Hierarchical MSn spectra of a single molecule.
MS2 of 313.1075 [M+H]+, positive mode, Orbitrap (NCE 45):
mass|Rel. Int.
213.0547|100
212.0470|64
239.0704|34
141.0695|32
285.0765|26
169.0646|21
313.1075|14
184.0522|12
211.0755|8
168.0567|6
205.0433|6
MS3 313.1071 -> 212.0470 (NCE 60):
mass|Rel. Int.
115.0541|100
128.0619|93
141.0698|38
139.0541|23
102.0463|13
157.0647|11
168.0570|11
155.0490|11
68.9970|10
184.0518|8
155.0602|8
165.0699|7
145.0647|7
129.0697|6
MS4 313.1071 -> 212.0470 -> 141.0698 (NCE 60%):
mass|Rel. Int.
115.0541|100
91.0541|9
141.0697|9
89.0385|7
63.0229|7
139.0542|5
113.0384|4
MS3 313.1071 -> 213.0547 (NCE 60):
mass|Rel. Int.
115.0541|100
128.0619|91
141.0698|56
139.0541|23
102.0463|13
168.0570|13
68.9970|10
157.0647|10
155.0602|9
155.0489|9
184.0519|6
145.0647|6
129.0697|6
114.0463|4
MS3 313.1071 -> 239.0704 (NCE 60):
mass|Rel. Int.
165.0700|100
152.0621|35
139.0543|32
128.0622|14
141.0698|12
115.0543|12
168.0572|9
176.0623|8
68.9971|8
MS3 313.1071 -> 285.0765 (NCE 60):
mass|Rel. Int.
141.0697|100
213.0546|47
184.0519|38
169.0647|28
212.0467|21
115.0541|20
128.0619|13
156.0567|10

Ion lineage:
C18H17O5+ -(C5H9O2)-> C13H8O3+
C18H17O5+ -(C5H8O2)-> C13H9O3+
C18H17O5+ -(C3H6O2)-> C15H11O3+
C18H17O5+ -(C2H4)-> C16H13O5+
formula	C18H16O5
smiles	CCOC(=O)C(C)Oc1ccc2c(c1)oc(=O)c1ccccc12
